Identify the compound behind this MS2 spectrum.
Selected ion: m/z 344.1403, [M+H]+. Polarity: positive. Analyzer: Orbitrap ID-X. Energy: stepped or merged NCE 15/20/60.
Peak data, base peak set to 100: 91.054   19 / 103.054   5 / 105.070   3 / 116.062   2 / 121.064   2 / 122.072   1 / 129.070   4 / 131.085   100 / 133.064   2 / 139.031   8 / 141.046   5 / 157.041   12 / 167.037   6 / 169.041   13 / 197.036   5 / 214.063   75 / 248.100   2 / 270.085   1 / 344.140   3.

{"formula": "C20H22ClNO2", "smiles": "Cc1cc(OCC(=O)NC2CCCc3ccccc32)cc(C)c1Cl"}
